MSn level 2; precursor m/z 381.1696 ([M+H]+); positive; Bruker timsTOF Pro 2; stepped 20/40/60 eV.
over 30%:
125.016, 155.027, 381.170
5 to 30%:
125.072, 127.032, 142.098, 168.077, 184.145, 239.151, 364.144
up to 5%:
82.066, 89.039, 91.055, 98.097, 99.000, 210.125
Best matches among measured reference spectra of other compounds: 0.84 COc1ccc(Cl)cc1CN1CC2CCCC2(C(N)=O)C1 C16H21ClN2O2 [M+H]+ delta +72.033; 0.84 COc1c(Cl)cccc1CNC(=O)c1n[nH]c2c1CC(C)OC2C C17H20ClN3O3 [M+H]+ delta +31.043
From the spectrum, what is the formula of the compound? C18H25ClN4O3
Any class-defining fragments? 125.016 = chlorobenzyl; 91.055 = benzyl/tropylium
Inferred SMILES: COc1ccc(Cl)cc1CNC(=O)N1CCC2C(C1)NC(=O)N2C(C)C
